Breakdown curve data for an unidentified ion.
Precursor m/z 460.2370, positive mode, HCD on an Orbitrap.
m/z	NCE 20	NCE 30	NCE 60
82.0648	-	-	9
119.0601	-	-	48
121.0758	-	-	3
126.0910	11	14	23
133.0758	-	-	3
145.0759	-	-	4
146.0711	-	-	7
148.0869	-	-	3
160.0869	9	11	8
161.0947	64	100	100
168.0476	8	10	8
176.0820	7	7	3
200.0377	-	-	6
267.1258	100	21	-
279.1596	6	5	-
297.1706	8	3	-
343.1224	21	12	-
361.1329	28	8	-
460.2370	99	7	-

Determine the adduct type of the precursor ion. [M+H]+
Note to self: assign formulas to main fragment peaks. 361.1329 C17H21N4O3S+; 343.1224 C17H19N4O2S+; 161.0947 C9H11N3+; 160.0869 C9H10N3+; 126.0910 C7H12NO+; 119.0601 C7H7N2+
Anyone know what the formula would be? C23H33N5O3S
Report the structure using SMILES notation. N1(S(=O)(=O)c2c(C(=O)N3CCC(C)CC3)c(C)n(C)c2C)CCN(c2ccccn2)CC1
Assigned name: 1-(PYRIDIN-2-YL)-4-{[1,2,5-TRIMETHYL-4-(4-METHYLPIPERIDINE-1-CARBONYL)-1H-PYRROL-3-YL]SULFONYL}PIPERAZINE
